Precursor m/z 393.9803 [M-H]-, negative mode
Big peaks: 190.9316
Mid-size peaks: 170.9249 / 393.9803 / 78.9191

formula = C16H9BrF3N3O
precursor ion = C16H8BrF3N3O-
rdbe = 12
smiles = O=C(Nc1ccnn1-c1cccc(F)c1)c1c(F)cc(Br)cc1F
instrument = Bruker timsTOF Pro 2
collision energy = 20/40/60 eV combined
ccs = 175.9
